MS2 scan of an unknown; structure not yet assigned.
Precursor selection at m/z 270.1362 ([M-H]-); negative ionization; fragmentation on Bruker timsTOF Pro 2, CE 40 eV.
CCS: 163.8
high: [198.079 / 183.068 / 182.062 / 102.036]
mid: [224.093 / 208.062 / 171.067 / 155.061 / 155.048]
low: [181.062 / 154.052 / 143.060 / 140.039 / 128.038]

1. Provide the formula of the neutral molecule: C14H17N5O
2. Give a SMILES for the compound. Cc1nnc2c3ccccc3c(NC(C)CCO)nn12
3. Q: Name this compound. 3-({3-methyl-[1,2,4]triazolo[3,4-a]phthalazin-6-yl}amino)butan-1-ol
